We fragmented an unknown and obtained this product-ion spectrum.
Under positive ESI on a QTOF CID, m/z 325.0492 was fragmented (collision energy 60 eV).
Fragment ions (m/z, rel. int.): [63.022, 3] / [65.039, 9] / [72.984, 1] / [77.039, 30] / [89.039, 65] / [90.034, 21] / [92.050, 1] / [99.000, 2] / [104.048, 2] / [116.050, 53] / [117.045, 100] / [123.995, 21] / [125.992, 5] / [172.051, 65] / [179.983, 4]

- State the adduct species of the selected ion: [M+H-NH3]+
- Seeing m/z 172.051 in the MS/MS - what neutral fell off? C7H4ClNO
- Class-specific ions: 77.039 = phenyl
- Molecular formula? C16H12ClN5O2
- Substructure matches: amide; benzene ring; aryl chloride
- Proposed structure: NC(=O)c1c(Cl)cccc1NC(=O)c1cnn(-c2ccccc2)n1
